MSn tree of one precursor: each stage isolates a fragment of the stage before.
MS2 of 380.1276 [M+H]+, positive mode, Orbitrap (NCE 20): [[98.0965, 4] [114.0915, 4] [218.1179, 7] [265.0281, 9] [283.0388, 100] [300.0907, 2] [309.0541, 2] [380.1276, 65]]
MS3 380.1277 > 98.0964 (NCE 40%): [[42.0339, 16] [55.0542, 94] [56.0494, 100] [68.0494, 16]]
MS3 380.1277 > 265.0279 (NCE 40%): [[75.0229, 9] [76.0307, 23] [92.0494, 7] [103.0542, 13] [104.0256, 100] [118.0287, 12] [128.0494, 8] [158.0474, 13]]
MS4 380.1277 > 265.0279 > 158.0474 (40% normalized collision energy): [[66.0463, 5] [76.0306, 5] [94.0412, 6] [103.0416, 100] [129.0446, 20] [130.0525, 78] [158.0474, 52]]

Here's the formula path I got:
C17H22N3O5S+ -(C11H10N2O5S)-> C6H12N+
C17H22N3O5S+ -(C6H13NO)-> C11H9N2O4S+
Proposed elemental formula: C17H21N3O5S
SMILES: Cc1cc(NS(=O)(=O)c2cccc(C(=O)N3CCOCC(C)C3)c2)no1
